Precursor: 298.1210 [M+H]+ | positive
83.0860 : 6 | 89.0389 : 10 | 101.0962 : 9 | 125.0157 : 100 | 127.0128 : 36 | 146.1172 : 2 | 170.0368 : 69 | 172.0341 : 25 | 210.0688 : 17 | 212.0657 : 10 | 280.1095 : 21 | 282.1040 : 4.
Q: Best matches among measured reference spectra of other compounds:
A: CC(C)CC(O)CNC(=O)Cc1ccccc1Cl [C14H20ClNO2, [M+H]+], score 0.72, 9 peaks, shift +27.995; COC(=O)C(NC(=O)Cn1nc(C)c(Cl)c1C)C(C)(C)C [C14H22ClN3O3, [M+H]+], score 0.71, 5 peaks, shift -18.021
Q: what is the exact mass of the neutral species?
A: 297.1132
Q: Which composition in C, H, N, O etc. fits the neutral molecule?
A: C15H20ClNO3
Q: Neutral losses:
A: H2O (water) to 280.1095
Q: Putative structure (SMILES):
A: CC(C)(NC(=O)Cc1cccc(Cl)c1)C(C)(C)C(=O)O
Q: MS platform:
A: Bruker timsTOF Pro 2
Q: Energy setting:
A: stepped 20/40/60 eV
Q: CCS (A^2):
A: 165.5
